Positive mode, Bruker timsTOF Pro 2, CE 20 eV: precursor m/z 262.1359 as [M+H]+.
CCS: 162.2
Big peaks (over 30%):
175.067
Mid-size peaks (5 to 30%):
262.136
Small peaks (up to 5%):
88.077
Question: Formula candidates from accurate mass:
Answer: C12H21FNO2P (-2.9 ppm), C14H16FN3O (+3.4 ppm), C8H18F3N3O3 (-5.4 ppm); 12 CHNOPSFCl formulas within 10 ppm
Question: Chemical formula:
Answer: C14H16FN3O
Question: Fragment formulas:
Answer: 175.067 C10H8FN2+
Question: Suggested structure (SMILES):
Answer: CCCC(=O)NC(c1ccc(F)cc1)c1ncc[nH]1
